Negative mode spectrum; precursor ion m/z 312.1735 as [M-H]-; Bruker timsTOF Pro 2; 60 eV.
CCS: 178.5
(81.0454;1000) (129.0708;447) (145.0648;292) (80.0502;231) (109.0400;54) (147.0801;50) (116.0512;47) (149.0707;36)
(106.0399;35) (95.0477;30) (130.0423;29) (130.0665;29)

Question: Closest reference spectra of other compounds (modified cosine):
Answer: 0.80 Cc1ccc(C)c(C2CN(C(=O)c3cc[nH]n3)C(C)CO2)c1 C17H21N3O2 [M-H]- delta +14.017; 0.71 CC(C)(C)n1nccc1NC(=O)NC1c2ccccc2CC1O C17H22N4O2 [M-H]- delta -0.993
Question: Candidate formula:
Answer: C18H23N3O2
Question: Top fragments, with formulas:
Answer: 145.0648 C10H9O-; 129.0708 C10H9-; 81.0454 C4H5N2-
Question: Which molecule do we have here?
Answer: 2-(2,5-dimethylphenyl)-5-methyl-4-(3-methyl-1H-pyrazole-5-carbonyl)morpholine
Question: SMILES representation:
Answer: Cc1ccc(C)c(C2CN(C(=O)c3cc(C)n[nH]3)C(C)CO2)c1
